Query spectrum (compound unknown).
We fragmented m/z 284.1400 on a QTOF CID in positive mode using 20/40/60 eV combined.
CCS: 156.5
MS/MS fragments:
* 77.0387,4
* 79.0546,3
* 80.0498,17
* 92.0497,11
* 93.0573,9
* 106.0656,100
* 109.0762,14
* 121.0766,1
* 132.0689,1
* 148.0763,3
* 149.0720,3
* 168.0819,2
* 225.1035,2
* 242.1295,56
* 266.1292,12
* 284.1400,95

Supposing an [M+H]+ ion, M works out to 284.1400 - 1.0073 = 283.1327 Da.
Within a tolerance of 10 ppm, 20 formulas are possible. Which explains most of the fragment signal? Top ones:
C13H18FN3O3 -1.8 ppm, 99%
C16H17N3O2 +2.3 ppm, 100%
C9H14FN9O +7.7 ppm, 100%
Candidate C16H17N3O2 preferred (+2.3 ppm, RDBE 10); candidates such as C9H14FN9O achieve the same coverage only with more heteroatom kinds.
MS2 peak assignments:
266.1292 C16H16N3O+, loss of water (H2O)
242.1295 C14H16N3O+, loss of ketene (C2H2O)
109.0762 C6H9N2+, loss of C10H9NO2
106.0656 C7H8N+, loss of C9H10N2O2
93.0573 C6H7N+, loss of C10H11N2O2
92.0497 C6H6N+, loss of C10H12N2O2
80.0498 C5H6N+, loss of C11H12N2O2
79.0546 C6H7+, loss of C10H11N3O2
77.0387 C6H5+, loss of C10H13N3O2; phenyl
Fragment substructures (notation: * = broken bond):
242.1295 *Nc1ccc(CC(=O)NCc2ccncc2)cc1
109.0762 *NCc1ccncc1
106.0656 *Cc1ccc(N*)cc1
93.0573 *Cc1ccncc1
So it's CC(=O)Nc1ccc(CC(=O)NCc2ccncc2)cc1, which fits C16H17N3O2.
